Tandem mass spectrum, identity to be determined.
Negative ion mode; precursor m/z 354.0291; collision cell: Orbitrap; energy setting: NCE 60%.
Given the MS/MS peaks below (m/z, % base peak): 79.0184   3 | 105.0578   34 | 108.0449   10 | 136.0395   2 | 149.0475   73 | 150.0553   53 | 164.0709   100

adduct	[M-H]-
formula	C16H15Cl2NO4
smiles	O(C)C(=O)C1=C(C)NC(C)=C(C(=O)O)C1c1cccc(Cl)c1Cl
